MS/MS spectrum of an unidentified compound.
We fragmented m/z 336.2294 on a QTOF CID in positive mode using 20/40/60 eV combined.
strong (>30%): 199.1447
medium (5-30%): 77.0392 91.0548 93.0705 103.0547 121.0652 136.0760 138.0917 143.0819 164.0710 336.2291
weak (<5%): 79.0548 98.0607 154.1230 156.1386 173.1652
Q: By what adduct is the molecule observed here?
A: [M+H]+
Q: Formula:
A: C18H29N3O3
Q: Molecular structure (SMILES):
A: CC(C)CN1CCOC(CNC(=O)N2CCCC2c2ccco2)C1
